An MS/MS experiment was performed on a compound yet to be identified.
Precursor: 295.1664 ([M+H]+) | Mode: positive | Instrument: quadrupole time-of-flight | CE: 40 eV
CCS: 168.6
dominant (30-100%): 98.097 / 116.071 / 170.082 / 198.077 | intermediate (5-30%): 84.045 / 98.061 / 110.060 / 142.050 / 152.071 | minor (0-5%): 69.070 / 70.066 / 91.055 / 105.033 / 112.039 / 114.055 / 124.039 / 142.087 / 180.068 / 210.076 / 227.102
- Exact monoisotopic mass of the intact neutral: 294.1580
- Precursor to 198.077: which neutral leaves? C6H11N
- Which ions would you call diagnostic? 70.066 = pyrrolinium (proline/pyrrolidine immonium)
- Composition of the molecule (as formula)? C15H22N2O4
- RDBE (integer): 6
- Assigned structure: O=C(O)C1CCN(C(=O)C2CC(=O)N(C3CCCC3)C2)C1
